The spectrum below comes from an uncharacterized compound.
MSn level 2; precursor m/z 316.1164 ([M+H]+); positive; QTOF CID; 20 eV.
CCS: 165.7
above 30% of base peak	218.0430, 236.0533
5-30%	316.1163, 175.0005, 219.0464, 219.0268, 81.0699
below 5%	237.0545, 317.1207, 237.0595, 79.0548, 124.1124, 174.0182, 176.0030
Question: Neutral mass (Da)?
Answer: 315.1082
Question: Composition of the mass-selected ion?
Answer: C15H17F3NO3+
Question: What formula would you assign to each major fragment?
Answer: 236.0533 C9H9F3NO3+, 219.0268 C9H6F3O3+, 218.0430 C9H7F3NO2+, 175.0005 C7H2F3O2+, 81.0699 C6H9+
Question: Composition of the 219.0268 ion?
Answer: C9H6F3O3+
Question: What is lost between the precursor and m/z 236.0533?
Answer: C6H8
Question: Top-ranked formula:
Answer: C15H16F3NO3
Question: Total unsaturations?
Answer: 7
Question: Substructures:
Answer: amide; phenol; benzene ring; morpholine; aryl fluoride
Question: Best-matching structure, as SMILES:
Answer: O=C(c1cc(F)c(F)c(O)c1F)N1CCOCC12CCCC2
